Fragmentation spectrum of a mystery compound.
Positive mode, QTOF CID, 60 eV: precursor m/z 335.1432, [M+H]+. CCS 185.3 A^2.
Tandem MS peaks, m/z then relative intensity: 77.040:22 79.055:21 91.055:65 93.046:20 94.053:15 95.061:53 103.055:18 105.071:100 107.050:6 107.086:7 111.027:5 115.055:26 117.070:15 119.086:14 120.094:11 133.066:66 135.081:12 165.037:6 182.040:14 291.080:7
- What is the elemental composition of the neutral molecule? C17H22N2O3S
- Which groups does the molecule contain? aniline nitrogen, sulfonamide, benzene ring, pyridine
- Best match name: 2-ethoxy-4-methyl-5-(propan-2-yl)-N-(pyridin-4-yl)benzene-1-sulfonamide
- SMILES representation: CCOc1cc(C)c(C(C)C)cc1S(=O)(=O)Nc1ccncc1
